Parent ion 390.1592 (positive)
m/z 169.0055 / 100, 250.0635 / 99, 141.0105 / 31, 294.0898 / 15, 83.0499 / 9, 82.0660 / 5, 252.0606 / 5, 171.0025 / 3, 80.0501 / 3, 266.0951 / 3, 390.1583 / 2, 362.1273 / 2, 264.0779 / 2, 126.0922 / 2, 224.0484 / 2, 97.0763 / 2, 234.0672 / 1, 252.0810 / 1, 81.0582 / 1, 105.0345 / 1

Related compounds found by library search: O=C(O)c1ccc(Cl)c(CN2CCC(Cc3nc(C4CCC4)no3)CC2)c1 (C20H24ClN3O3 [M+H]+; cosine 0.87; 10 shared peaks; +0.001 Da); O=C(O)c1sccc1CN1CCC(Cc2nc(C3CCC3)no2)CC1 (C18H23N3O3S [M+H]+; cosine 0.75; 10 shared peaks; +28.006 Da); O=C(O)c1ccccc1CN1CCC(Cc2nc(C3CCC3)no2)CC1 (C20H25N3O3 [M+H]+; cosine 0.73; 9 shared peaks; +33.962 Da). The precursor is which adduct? [M+H]+. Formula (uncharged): C20H24ClN3O3. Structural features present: carboxylic acid; tertiary amine; benzene ring; piperidine; aryl chloride. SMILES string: n1oc(CC2CCN(Cc3ccc(C(=O)O)c(Cl)c3)CC2)nc1C1CCC1. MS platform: Bruker timsTOF Pro 2. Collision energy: 40 eV. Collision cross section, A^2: 196.0.
